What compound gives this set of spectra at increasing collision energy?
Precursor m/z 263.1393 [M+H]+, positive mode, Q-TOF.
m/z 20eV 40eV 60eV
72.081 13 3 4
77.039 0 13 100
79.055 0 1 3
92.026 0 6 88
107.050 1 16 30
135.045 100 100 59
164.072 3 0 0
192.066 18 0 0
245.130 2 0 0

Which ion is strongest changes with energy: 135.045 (C8H7O2+) at the low end, 77.039 (C6H5+) at the high end.
Anyone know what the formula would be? C14H18N2O3
Tentative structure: COc1ccc(C(=O)NCC(=O)N2CCCC2)cc1
Which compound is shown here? 4-methoxy-N-[2-oxo-2-(pyrrolidin-1-yl)ethyl]benzamide
